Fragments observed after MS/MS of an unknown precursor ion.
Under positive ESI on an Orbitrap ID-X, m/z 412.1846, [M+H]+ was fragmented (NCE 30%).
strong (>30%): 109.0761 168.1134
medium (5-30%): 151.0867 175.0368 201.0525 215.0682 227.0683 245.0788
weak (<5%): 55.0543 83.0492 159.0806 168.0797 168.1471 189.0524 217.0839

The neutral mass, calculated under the [M+H]+ assumption, is 412.1846 - 1.0073 = 411.1773 Da.
We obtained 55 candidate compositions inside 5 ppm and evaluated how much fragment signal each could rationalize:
C13H24F3N9OS -0.8 ppm, 100%
C20H24F3N3O3 +0.8 ppm, 99%
C15H22FN9O4 -1.3 ppm, 100%
C18H21N9O3 +1.4 ppm, 99%
C14H25F3N7O2P +3.4 ppm, 100%
Fragment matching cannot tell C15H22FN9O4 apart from C20H24F3N3O3; the correct formula is C20H24F3N3O3 (+0.8 ppm, RDBE 9).
My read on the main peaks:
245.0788 C12H12F3O2+, loss of C8H13N3O
215.0682 C11H10F3O+, loss of C9H15N3O2
168.1134 C8H14N3O+, loss of C12H11F3O2
151.0867 C8H11N2O+, loss of C12H14F3NO2
109.0761 C6H9N2+, loss of C14H16F3NO3
Bond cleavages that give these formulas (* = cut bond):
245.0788 *C1(c2cccc(OC(F)(F)F)c2)CCOCC1
168.1134 *NC(=O)CCc1cnn(C)c1C
151.0867 *C(=O)CCc1cnn(C)c1C
109.0761 *Cc1cnn(C)c1C
We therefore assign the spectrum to Cc1c(CCC(=O)NC2(c3cccc(OC(F)(F)F)c3)CCOCC2)cnn1C, a compound of formula C20H24F3N3O3.
